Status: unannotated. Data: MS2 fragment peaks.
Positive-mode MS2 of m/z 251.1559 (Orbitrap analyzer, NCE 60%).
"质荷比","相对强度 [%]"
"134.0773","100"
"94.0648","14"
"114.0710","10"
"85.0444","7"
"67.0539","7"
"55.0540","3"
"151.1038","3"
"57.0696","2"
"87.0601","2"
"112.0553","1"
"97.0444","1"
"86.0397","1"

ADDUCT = [M+H]+
NEUTRAL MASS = 250.1493
DIAGNOSTIC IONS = 57.0696 = butyl cation
FORMULA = C11H20F2N2O2
SMILES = CC(C)(C)OC(=O)NCC1CCC(F)(F)CN1
